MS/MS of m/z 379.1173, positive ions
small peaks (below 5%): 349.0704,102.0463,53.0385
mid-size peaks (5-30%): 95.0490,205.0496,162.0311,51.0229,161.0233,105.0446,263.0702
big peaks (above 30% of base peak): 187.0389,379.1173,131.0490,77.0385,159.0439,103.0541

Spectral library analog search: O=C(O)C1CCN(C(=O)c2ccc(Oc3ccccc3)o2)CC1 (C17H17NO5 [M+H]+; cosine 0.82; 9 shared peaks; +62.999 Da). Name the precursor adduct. [M+H]+. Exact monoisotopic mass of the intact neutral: 378.1103. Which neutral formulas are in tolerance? C22H18O6 (-0.8 ppm), C15H27Cl2F2O2P (+1.7 ppm), C23H22OS2 (-3.1 ppm); 70 CHNOPSFCl formulas within 5 ppm. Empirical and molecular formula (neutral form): C22H18O6. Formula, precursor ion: C22H19O6+. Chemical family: Phenylpropanoids and polyketides / Isoflavonoids. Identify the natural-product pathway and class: Shikimates and Phenylpropanoids; Isoflavonoids; Isoflavones. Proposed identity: Jamaicin. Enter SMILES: COc1cc2c(cc1-c1coc3c4c(ccc3c1=O)OC(C)(C)C=C4)OCO2. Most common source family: Fabaceae. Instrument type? Orbitrap ID-X, MSn scans merged into one pseudo-MS2. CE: stepped or merged NCE 20/40/60.
